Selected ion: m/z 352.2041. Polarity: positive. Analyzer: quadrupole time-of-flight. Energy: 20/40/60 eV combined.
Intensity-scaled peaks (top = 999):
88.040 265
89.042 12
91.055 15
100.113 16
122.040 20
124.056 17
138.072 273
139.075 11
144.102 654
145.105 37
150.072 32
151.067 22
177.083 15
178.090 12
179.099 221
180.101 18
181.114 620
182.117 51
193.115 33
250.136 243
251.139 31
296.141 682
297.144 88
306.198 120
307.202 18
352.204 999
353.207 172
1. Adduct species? [M+H]+
2. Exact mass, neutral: 351.1958
3. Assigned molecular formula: C18H26FN3O3
4. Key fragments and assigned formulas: 296.141 C14H19FN3O3+; 181.114 C10H14FN2+; 144.102 C7H14NO2+
5. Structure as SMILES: O=C(CN(CC(=O)O)C(C)CC)N1CCN(c2ccccc2F)CC1
